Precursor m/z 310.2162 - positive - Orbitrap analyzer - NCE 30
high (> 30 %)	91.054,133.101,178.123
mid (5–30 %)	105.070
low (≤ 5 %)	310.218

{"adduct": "[M+H]+", "neutral_mass": "309.2093", "precursor_ion": "C21H28NO+", "fragments": "178.123 C11H16NO+, 133.101 C10H13+, 91.054 C7H7+", "diagnostic_ions": "91.054 = benzyl/tropylium", "formula": "C21H27NO", "rdbe": "9", "groups": "amide, benzene ring", "smiles": "CC(C)C(NC(=O)C(c1ccccc1)C(C)C)c1ccccc1"}
